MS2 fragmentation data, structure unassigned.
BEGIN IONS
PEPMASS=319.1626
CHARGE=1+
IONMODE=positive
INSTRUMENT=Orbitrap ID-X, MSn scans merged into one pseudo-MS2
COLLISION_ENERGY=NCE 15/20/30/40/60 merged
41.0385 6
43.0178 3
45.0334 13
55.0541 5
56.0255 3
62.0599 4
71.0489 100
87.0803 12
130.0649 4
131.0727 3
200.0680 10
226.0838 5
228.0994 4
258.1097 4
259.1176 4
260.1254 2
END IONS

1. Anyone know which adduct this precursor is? [M+H]+
2. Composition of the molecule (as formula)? C15H21F3N2O2
3. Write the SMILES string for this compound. c1(C(CCCCOC)=NOCCN)ccc(C(F)(F)F)cc1
4. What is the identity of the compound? fluvoxamine
